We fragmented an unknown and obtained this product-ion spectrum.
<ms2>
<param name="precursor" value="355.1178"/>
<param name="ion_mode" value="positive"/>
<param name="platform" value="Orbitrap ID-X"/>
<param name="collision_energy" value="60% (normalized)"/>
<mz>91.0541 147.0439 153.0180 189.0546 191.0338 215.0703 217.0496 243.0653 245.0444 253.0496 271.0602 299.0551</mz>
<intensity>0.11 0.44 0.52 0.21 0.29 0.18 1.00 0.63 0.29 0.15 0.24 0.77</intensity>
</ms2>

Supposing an [M+H]+ ion, M works out to 355.1178 - 1.0073 = 354.1105 Da.
We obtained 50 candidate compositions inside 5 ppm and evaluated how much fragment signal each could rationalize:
C20H18O6 +0.5 ppm, 100%
C18H20F2O3S +1.1 ppm, 100%
C10H16F2N6O6 +1.7 ppm, 85%
C8H18F4N6O3S +2.3 ppm, 87%
C14H19N4O5P +3.4 ppm, 84%
Rather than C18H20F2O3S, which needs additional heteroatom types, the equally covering C20H18O6 is selected (+0.5 ppm, RDBE 12).
Fragment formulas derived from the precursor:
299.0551 C16H11O6+, loss of butene (C4H8)
271.0602 C15H11O5+, loss of C5H8O
253.0496 C15H9O4+, loss of C5H10O2
243.0653 C14H11O4+, loss of C6H8O2
153.0180 C7H5O4+, loss of C13H14O2; flavonoid A-ring RDA ion (1,3A+)
These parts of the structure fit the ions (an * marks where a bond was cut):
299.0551 *Cc1c(O)ccc(-c2coc3cc(O)cc(O)c3c2=O)c1O
Annotated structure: Licoisoflavone A (C20H18O6), CC(C)=CCc1c(O)ccc(-c2coc3cc(O)cc(O)c3c2=O)c1O
Chemical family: Phenylpropanoids and polyketides / Isoflavonoids
Isolated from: Lupinus albus, Sophora moorcroftiana, among others
